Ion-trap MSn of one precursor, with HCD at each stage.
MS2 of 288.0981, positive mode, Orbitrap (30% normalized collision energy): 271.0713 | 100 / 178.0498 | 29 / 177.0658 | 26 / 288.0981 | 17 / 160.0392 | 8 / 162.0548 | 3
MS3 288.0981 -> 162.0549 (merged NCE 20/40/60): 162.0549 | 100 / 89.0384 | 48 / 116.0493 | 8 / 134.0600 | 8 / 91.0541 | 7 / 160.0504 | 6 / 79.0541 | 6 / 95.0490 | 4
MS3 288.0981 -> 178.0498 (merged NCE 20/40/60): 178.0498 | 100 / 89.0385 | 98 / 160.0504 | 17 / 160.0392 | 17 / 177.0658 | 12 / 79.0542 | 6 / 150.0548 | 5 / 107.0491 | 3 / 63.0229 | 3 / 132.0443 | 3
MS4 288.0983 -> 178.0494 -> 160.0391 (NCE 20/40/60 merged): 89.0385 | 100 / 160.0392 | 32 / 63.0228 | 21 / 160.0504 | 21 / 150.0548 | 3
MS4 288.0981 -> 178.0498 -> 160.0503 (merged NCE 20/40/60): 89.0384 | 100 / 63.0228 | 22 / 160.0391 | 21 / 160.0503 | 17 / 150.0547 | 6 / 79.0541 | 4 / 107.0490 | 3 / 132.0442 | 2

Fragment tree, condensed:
C14H14N3O4+ -(C5H6N2O2)-> C9H8NO2+
State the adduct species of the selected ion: [M+H]+. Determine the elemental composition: C14H13N3O4. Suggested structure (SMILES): NCc1cccc2c1C(=O)N(C1CCC(=O)NC1=O)C2=O.
